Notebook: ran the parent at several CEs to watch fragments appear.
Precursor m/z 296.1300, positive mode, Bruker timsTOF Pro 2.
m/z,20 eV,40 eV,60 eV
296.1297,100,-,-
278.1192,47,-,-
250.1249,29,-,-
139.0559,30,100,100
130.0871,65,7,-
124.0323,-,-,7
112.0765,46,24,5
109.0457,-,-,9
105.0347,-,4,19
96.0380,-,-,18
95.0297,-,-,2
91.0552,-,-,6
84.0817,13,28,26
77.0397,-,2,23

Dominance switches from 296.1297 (C15H19FNO4+) to 139.0559 (C8H8FO+) across the collision energy range.
ADDUCT	[M+H]+
FRAGMENTS	278.1192 C15H17FNO3+, 250.1249 C14H17FNO2+, 139.0559 C8H8FO+, 130.0871 C6H12NO2+, 112.0765 C6H10NO+, 96.0380 C6H5F+, 84.0817 C5H10N+
FORMULA	C15H18FNO4
SMILES	COc1ccc(CC(=O)N2CCCC(C(=O)O)C2)cc1F
